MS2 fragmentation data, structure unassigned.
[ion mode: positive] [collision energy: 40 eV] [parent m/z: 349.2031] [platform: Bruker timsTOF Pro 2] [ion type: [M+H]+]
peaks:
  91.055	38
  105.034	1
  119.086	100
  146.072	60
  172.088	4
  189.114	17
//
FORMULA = C21H24N4O
SMILES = CC(C)(CC(=O)N1CCN(c2cc(C#N)ccn2)CC1)c1ccccc1
NAME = 2-[4-(3-methyl-3-phenylbutanoyl)piperazin-1-yl]pyridine-4-carbonitrile
